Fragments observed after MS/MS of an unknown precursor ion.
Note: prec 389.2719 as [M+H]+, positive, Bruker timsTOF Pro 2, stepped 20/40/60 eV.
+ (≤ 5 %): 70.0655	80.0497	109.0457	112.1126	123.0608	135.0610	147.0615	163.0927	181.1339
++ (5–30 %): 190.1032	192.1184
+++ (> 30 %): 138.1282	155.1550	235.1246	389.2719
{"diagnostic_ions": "109.0457 = fluorobenzyl", "formula": "C22H33FN4O", "groups": "secondary amine; urea; benzene ring; piperidine; aryl fluoride", "smiles": "O=C(NCC1CNCCC1c1ccc(F)cc1)N1CCC2(CCNCC2)CC1"}
